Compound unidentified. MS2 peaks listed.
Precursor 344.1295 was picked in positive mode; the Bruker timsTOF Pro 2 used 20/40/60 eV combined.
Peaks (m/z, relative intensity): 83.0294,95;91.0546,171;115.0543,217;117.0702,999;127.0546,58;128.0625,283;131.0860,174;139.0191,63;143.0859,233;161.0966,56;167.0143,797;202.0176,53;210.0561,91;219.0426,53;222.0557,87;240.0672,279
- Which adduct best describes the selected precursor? [M+H]+
- Neutral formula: C19H18FNO4
- What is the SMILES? O=C(O)c1ccc(C(=O)NC2CCOC(c3ccccc3)C2)c(F)c1
